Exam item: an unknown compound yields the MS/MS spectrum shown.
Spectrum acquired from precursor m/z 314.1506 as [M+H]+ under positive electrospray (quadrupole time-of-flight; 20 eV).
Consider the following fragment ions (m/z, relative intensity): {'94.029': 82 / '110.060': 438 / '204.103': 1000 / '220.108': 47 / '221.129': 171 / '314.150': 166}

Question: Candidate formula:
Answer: C17H19N3O3
Question: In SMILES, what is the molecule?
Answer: O=C(NC1CC(=O)N(CCOc2ccccc2)C1)c1ccc[nH]1
